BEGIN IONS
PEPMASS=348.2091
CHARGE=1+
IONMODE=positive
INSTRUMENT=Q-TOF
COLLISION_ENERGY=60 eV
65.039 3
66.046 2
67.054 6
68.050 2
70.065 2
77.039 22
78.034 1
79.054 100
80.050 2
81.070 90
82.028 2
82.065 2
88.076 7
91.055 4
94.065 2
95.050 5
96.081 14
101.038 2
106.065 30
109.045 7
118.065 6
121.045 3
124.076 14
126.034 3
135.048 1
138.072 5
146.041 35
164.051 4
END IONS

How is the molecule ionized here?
[M+H]+
Which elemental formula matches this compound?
C19H26FN3O2
Give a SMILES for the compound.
C12CC1CCN(C(=O)NCC(c1ccccc1F)N1CCOCC1)C2
